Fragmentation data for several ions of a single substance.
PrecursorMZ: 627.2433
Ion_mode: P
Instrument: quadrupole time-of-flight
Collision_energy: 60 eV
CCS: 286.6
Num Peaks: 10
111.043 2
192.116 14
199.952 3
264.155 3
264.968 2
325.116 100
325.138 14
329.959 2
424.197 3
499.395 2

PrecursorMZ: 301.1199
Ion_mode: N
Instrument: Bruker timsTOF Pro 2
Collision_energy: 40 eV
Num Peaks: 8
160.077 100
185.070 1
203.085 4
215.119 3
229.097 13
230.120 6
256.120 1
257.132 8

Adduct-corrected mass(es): 302.1270 from 627.2433 as [2M+Na]+, 302.1272 from 301.1199 as [M-H]-.
Q: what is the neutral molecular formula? C16H18N2O4. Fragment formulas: from the [M-H]- precursor, 257.132 C15H17N2O2-, 230.120 C14H16NO2-, 160.077 C10H10NO-. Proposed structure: CC(=O)N1CCc2cc(C(=O)NC3CC(C(=O)O)C3)ccc21.
